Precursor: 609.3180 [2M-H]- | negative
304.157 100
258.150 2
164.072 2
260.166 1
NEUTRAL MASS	305.1627
FORMULA	C17H23NO4
PRECURSOR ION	C34H45N2O8-
GROUPS	carboxylic acid; amide; benzene ring
SMILES	CC(C)C1OCCC1C(=O)Nc1cccc(CCC(=O)O)c1
INSTRUMENT	Bruker timsTOF Pro 2
COLLISION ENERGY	40 eV
CCS	237.9
